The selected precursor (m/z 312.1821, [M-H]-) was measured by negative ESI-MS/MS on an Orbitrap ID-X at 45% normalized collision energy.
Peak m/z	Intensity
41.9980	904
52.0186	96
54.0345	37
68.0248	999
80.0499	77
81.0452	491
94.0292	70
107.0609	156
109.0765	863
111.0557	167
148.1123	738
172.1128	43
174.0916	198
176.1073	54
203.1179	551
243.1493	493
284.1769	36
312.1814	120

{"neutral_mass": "313.1903", "formula": "C17H23N5O", "fragments": "243.1493 C15H19N2O-, 203.1179 C12H15N2O-, 174.0916 C11H12NO-, 148.1123 C10H14N-, 109.0765 C6H9N2-, 81.0452 C4H5N2-, 68.0248 C2H2N3-, 41.9980 CNO-", "rdbe": "9", "smiles": "CC(C)(C)c1ccc(NC(=O)N2CC(Cn3ccnn3)C2)cc1"}
